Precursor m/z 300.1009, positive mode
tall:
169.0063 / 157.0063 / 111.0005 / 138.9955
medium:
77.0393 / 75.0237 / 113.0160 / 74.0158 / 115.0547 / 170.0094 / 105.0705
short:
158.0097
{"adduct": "[M+H]+", "formula": "C14H18ClNO4", "precursor_ion": "C14H19ClNO4+", "diagnostic_ions": "77.0393 = phenyl", "smiles": "CN(CCC(=O)O)Cc1cc(Cl)c2c(c1)OCCCO2", "instrument": "Bruker timsTOF Pro 2", "collision_energy": "60 eV"}
